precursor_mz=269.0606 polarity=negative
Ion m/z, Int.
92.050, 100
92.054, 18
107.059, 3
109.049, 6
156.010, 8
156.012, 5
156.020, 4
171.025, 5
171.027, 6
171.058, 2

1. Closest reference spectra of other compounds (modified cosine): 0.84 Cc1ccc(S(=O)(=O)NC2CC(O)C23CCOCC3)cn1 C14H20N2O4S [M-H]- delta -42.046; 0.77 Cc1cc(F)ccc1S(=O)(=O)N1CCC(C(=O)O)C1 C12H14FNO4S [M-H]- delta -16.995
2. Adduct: [M-H]-
3. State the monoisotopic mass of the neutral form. 270.0674
4. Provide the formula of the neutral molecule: C11H14N2O4S
5. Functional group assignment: carboxylic acid; sulfonamide; pyridine
6. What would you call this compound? (1s,3s)-3-(6-methylpyridine-3-sulfonamido)cyclobutane-1-carboxylic acid
7. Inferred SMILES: O=S(=O)(NC1CC(C(=O)O)C1)c1ccc(C)nc1
8. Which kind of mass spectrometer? Bruker timsTOF Pro 2
9. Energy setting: 40 eV
10. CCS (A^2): 165.2
